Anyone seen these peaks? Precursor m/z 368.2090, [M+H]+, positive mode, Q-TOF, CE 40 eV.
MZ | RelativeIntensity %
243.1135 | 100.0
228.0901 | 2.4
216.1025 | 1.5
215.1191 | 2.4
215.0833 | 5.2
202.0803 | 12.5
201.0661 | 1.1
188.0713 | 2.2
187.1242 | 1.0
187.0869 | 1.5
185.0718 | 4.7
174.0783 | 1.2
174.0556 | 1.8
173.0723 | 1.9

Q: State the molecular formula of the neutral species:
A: C20H25N5O2
Q: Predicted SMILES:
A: Cc1cnn(CCNCc2cn(C)nc2-c2ccc3c(c2)OCCCO3)c1
